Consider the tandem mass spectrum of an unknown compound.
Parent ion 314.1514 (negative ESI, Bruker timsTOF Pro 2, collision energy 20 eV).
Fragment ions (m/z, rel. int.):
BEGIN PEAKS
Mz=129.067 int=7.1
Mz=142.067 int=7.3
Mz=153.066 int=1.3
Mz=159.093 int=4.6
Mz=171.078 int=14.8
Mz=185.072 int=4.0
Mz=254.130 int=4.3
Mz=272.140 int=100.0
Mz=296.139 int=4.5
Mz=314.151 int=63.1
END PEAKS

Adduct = [M-H]-
Formula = C17H21N3O3
Smiles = CC(=O)N1CC(O)CC1C(=O)NCCc1cc2ccccc2[nH]1
